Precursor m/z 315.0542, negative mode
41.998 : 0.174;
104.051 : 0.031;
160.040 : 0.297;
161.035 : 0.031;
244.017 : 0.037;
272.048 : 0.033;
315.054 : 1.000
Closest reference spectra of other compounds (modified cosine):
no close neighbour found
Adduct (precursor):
[M-H]-
Composition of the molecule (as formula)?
C16H13ClN2O3
Fragment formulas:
272.048 C15H11ClNO2-; 244.017 C13H7ClNO2-; 161.035 C8H5N2O2-; 160.040 C9H6NO2-; 104.051 C7H6N-; 41.998 CNO-
Neutral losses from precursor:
CHNO (isocyanic acid) to 272.048
Substructure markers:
41.998 = cyanate
Structure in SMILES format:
O=C(Nc1ccc2c(c1)C(=O)NCCO2)c1cccc(Cl)c1
MS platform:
Orbitrap ID-X, MSn scans merged into one pseudo-MS2
Which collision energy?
NCE 20/40/45/60 merged
